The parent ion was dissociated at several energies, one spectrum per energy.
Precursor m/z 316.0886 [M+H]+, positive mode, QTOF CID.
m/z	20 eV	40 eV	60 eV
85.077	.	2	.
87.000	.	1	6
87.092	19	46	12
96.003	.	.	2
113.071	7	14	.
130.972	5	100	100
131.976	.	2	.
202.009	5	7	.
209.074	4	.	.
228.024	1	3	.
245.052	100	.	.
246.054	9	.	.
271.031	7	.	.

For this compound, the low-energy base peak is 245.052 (C10H14ClN2OS+) and the high-energy base peak is 130.972 (C5H4ClS+).
1. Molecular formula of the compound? C13H18ClN3O2S
2. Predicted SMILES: CCNC(=O)N1CCN(C(=O)Cc2ccc(Cl)s2)CC1
